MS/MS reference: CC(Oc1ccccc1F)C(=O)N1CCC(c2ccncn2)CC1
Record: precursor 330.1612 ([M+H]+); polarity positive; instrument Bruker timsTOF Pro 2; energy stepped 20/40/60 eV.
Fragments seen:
strong (>30%): 330.1620 [C18H21FN3O2+] 162.1029 [C9H12N3+] 139.0557 [C8H8FO+] 121.0763 [C7H9N2+] 119.0599 [C7H7N2+] 107.0607 [C6H7N2+]
medium (5-30%): 219.1369 190.1343 [C11H16N3+] 164.1185 [C9H14N3+] 147.0919 [C9H11N2+] 120.0694 91.0546 [C7H7+]
Collision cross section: 176.2
